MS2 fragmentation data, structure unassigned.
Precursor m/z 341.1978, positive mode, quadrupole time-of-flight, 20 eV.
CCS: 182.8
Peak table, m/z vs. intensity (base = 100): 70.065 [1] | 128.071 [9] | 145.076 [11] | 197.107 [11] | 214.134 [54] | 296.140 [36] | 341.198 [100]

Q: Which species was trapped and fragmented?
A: [M+H]+
Q: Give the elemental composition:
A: C19H24N4O2
Q: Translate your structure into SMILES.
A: CCNC(=O)CCC(=O)N1CCCC1c1nc(-c2ccccc2)c[nH]1
Q: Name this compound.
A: N-ethyl-4-oxo-4-[2-(4-phenyl-1H-imidazol-2-yl)pyrrolidin-1-yl]butanamide
